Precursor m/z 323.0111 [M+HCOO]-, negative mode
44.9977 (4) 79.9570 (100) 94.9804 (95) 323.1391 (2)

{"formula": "C6H14O8S2", "diagnostic_ions": "79.9570 = SO3 radical anion", "class": "Organosulfonic acids and derivatives", "smiles": "CS(=O)(=O)OCC(O)C(O)COS(C)(=O)=O", "name": "Treosulfan", "instrument": "Orbitrap ID-X, MSn scans merged into one pseudo-MS2", "collision_energy": "merged NCE 15/20/40/60"}
